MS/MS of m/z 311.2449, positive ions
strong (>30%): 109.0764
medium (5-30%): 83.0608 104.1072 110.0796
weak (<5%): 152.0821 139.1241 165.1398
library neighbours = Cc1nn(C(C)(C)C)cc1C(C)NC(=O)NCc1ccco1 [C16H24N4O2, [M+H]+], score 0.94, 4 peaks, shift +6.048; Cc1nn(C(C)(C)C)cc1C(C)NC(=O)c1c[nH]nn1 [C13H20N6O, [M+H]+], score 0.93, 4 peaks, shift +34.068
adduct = [M+H]+
neutral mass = 310.2369
candidate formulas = C9H30N10S (+0.2 ppm), C16H30N4O2 (+2.4 ppm), C11H31ClN8 (+5.2 ppm), C9H27FN10O (+7.4 ppm), C11H28F2N8 (-9.3 ppm); 6 CHNOPSFCl formulas within 10 ppm
formula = C16H30N4O2
groups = alcohol, urea, pyrazole
smiles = Cc1nn(C(C)(C)C)cc1C(C)NC(=O)NC(CO)C(C)C
instrument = Bruker timsTOF Pro 2
collision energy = 40 eV
ccs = 180.1
